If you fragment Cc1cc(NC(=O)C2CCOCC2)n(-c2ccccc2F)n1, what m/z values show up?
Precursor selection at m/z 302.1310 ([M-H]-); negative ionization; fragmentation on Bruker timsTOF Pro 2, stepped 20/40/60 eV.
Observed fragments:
170.072 100 C10H8N3-
143.062 38 C9H7N2-
155.049 32
302.131 13 C16H17FN3O2-
282.124 9 C16H16N3O2-
117.045 3
